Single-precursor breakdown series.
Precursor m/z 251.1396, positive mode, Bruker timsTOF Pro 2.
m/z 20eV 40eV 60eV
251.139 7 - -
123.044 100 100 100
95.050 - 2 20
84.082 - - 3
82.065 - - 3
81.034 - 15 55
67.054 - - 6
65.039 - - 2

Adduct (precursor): [M+H]+. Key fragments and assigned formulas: 123.044 C7H7O2+, 95.050 C6H7O+, 81.034 C5H5O+. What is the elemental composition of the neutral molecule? C13H18N2O3. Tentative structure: O=C(N)C1CCN(C(=O)c2cc(C)oc2C)CC1. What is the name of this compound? 1-(2,5-dimethylfuran-3-carbonyl)piperidine-4-carboxamide.
